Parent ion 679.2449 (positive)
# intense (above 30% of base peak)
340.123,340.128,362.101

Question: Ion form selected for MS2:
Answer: [2M+H]+
Question: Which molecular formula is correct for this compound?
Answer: C16H16F3N3O2
Question: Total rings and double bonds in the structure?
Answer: 9
Question: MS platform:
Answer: Bruker timsTOF Pro 2
Question: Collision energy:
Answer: 60 eV
Question: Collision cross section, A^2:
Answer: 232.9
